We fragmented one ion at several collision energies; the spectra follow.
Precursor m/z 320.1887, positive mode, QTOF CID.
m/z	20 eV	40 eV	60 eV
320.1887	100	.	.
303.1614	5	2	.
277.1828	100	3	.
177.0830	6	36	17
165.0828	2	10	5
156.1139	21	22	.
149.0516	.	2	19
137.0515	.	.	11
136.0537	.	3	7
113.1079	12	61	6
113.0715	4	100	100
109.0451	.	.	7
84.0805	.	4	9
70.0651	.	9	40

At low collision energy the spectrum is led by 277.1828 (C15H22FN4+); at high energy, 113.0715 (C5H9N2O+) takes over.
- Adduct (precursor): [M+H]+
- What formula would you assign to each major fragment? 277.1828 C15H22FN4+; 177.0830 C10H10FN2+; 156.1139 C7H14N3O+; 149.0516 C8H6FN2+; 137.0515 C7H6FN2+; 113.1079 C6H13N2+; 113.0715 C5H9N2O+; 70.0651 C4H8N+
- Formula: C16H22FN5O
- What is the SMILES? CCn1c(CN2CCCN(C(N)=O)CC2)nc2cc(F)ccc21
